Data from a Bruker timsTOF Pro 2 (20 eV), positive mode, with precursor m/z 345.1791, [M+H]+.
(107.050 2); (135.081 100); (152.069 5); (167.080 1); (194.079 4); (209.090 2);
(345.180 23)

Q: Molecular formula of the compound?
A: C17H23F3N2O2
Q: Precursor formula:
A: C17H24F3N2O2+
Q: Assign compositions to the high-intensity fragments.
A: 194.079 C8H11F3NO+, 152.069 C6H9F3N+
Q: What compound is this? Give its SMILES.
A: CCOc1cccc(CNC2CCC(C(F)(F)F)N(C(C)=O)C2)c1
